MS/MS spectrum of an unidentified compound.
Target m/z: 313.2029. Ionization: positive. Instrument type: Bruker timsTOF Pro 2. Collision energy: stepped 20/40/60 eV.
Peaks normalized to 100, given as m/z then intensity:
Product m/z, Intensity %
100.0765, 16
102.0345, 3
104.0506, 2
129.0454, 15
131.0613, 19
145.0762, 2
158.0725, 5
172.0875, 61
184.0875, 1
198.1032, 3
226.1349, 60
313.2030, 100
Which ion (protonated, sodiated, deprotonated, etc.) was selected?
[M+H]+
Give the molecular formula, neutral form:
C18H24N4O
Please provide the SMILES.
C1COCCN1CC1CCCN(c2cnc3ccccc3n2)C1
